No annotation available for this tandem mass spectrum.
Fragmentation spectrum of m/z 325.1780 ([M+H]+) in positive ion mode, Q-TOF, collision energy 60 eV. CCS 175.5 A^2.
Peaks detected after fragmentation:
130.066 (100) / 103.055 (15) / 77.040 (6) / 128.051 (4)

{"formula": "C17H20N6O", "smiles": "NC(=O)c1ncn(C2CCCN(Cc3cccc4cc[nH]c34)C2)n1"}
